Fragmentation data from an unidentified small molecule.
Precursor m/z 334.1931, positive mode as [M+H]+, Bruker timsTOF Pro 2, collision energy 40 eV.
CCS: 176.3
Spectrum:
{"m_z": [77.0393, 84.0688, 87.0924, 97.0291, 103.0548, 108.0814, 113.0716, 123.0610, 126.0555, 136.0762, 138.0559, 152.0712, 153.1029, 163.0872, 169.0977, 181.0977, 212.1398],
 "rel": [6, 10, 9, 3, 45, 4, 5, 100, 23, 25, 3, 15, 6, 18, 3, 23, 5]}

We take [M+H]+, so the intact neutral weighs 334.1931 - 1.0073 = 333.1858 Da.
10 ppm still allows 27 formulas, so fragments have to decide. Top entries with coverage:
C18H24FN3O2 +1.7 ppm, 100%
C15H25F2N3O3 -1.7 ppm, 79%
C11H21F2N9O +6.3 ppm, 76%
C15H28FN3O2S -8.4 ppm, 79%
Fragment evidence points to C18H24FN3O2; deviation +1.7 ppm, 8 rings plus double bonds.
Here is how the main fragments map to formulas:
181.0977 C9H13N2O2+, loss of C9H12FN
163.0872 C9H11N2O+, loss of C9H14FNO
136.0762 C8H10NO+, loss of C10H15FN2O
126.0555 C6H8NO2+, loss of C12H17FN2
123.0610 C8H8F+, loss of C10H17N3O2
Assigned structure CNC(=O)C1(C(=O)N2CCN(C(C)c3cccc(F)c3)CC2)CC1; molecular formula C18H24FN3O2.
Spatial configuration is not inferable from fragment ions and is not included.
